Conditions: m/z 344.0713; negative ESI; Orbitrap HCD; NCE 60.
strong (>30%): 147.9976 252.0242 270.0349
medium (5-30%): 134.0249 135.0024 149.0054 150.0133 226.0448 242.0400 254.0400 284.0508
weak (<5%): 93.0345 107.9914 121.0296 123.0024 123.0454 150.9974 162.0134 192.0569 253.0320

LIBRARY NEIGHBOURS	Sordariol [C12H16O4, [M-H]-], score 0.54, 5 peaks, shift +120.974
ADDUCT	[M-H]-
FORMULA	C16H15N3O4S
FRAGMENTS	284.0508 C14H10N3O2S-, 270.0349 C13H8N3O2S-, 254.0400 C13H8N3OS-, 252.0242 C13H6N3OS-, 150.0133 C6H4N3S-, 149.0054 C6H3N3S-, 147.9976 C6H2N3S-, 135.0024 C6H3N2S-
SMILES	COc1ccc(CNc2ncnc3c(C(=O)O)csc23)c(OC)c1
